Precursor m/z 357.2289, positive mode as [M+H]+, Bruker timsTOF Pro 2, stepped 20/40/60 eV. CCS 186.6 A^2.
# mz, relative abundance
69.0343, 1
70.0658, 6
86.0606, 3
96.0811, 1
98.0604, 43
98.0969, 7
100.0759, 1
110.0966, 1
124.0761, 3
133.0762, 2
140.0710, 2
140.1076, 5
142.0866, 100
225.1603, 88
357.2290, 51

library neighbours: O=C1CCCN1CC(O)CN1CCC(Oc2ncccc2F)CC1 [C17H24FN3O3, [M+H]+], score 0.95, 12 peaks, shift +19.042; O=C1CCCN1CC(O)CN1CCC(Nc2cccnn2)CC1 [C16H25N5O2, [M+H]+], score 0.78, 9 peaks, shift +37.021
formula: C20H28N4O2
fragments: 225.1603 C12H21N2O2+; 142.0866 C7H12NO2+; 98.0604 C5H8NO+
diagnostic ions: 70.0658 = pyrrolinium (proline/pyrrolidine immonium)
rdbe: 9
groups: lactam, alcohol, tertiary amine, benzene ring, piperidine, imidazole
smiles: Cc1nc2ccccc2n1C1CCN(CC(O)CN2CCCC2=O)CC1
